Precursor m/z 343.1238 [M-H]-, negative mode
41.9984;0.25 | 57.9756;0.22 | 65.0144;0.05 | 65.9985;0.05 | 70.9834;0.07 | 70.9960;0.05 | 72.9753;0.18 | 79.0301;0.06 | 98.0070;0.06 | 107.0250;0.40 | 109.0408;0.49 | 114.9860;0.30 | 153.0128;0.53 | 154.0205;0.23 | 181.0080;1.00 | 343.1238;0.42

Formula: C17H20N4O2S
Fragments: 181.0080 C7H5N2O2S-, 153.0128 C6H5N2OS-, 109.0408 C5H5N2O-
Rdbe: 10
Groups: amide; aniline nitrogen; thioether; benzene ring; piperazine; pyrimidine
Smiles: Cc1cc(=O)nc(SCC(=O)N2CCN(c3ccccc3)CC2)[nH]1
Instrument: Orbitrap ID-X, MSn scans merged into one pseudo-MS2
Collision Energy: merged NCE 20/30/40/60
